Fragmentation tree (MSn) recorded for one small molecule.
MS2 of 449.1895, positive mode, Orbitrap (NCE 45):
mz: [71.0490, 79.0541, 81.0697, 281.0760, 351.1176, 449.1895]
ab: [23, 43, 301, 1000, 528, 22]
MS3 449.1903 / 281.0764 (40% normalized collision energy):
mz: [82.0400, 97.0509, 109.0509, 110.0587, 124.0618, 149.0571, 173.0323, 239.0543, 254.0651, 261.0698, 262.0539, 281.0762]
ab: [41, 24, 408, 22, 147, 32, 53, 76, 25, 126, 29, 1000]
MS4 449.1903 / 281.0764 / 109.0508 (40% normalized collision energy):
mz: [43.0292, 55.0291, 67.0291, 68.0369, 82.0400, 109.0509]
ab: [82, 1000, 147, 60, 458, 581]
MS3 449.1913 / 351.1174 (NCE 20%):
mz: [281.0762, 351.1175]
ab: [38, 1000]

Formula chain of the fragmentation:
C21H24F3N6O2+, minus C6H10O gives C15H14F3N6O+
{"adduct": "[M+H]+", "formula": "C21H23F3N6O2", "class": "Organoheterocyclic compounds > Imidazopyrimidines > Purines and purine derivatives", "name": "Tanzisertib", "smiles": "OC1CCC(Nc2ncc3nc(Nc4c(F)cc(F)cc4F)n(C4CCOC4)c3n2)CC1"}
